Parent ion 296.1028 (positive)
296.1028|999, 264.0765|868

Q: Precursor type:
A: [M+H]+
Q: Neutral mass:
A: 295.0957
Q: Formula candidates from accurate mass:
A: C16H13N3O3 (-0.6 ppm), C12H17F3NO2P (+2.1 ppm), C10H14N7O2P (+2.9 ppm), C9H19ClN5O2P (-3.3 ppm); 19 CHNOPSFCl formulas within 5 ppm
Q: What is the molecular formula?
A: C16H13N3O3
Q: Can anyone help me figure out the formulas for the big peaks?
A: 264.0765 C15H10N3O2+
Q: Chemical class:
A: Benzophenones
Q: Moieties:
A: ketone, methoxy, carbamate, benzene ring, imidazole
Q: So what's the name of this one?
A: mebendazole
Q: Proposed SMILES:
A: C(=O)(c1ccccc1)c1ccc2nc(NC(=O)OC)[nH]c2c1
Q: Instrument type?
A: Orbitrap ID-X
Q: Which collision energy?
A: NCE 20
